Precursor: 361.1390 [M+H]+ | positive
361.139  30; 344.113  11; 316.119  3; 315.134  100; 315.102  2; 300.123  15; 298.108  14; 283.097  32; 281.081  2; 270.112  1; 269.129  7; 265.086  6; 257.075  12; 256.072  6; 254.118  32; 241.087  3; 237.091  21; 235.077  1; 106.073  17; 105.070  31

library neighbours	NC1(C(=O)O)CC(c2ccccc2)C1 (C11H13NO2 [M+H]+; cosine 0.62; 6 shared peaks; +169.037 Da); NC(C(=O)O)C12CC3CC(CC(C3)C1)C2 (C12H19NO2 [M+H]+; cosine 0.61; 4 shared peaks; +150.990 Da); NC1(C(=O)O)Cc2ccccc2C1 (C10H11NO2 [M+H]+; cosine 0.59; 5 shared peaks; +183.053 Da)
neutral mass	360.1321
formula	C18H20N2O6
neutral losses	CH2O2 (formic acid (or H2O + CO)) to 315.134
class	Organic acids and derivatives > Carboxylic acids and derivatives > Amino acids, peptides, and analogues
smiles	NC(Cc1ccc(O)c(-c2cc(CC(N)C(=O)O)ccc2O)c1)C(=O)O
name	L,L-dityrosine
instrument	Orbitrap ID-X
collision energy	NCE 20
